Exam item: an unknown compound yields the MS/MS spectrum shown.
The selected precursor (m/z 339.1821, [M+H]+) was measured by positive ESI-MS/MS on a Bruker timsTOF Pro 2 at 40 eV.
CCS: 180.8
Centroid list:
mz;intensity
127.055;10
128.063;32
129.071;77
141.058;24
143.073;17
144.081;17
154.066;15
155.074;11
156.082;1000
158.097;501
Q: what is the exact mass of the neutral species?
338.1743
Which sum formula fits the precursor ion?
C19H23N4O2+
Note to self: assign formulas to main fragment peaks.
158.097 C11H12N+, 156.082 C11H10N+
m/z 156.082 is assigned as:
C11H10N+
Which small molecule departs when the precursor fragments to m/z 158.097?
C8H11N3O2
Neutral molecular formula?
C19H22N4O2
Number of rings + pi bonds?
11
Functional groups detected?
tertiary amine, benzene ring, pyridine, morpholine
Give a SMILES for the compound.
Cc1ccc2ncc(CN3CC(C)OC(c4nnc(C)o4)C3)cc2c1
